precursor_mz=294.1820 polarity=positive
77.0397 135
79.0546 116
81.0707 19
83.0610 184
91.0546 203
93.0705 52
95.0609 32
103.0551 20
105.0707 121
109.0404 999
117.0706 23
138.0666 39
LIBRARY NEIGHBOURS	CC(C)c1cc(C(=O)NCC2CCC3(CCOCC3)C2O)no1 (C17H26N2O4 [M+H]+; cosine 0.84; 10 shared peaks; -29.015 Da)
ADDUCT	[M+H]+
CANDIDATE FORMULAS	C15H23N3O3 (+2.7 ppm), C14H28ClNO3 (-3.6 ppm), C13H20FN7 (-5.8 ppm), C8H20FN9O2 (+7.9 ppm); 14 CHNOPSFCl formulas within 10 ppm
FORMULA	C15H23N3O3
FRAGMENTS	109.0404 C5H5N2O+; 91.0546 C7H7+; 83.0610 C4H7N2+
SMILES	Cn1nccc1C(=O)NCC1CCC2(CCOCC2)C1O
INSTRUMENT	Bruker timsTOF Pro 2
COLLISION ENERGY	60 eV
CCS	177.3
